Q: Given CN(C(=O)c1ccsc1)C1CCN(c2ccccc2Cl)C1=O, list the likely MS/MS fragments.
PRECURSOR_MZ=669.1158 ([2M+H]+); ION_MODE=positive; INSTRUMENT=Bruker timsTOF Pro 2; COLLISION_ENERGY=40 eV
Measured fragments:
(335.062,100) C16H16ClN2O2S+, (110.991,39) C5H3OS+, (188.074,17), (205.101,5), (168.049,3) C8H10NOS+
